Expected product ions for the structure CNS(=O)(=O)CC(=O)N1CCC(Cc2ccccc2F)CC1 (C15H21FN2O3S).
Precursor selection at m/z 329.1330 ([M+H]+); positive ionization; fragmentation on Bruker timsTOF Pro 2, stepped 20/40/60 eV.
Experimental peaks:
strong (>30%): 298.0916 109.0450 192.1190
medium (5-30%): 206.1346 220.1139 135.0608 234.1295 300.0897 329.1330
weak (<5%): 150.0720 123.0607 149.0766 163.0923 83.0290 70.0651 82.0650 147.0606 115.0543
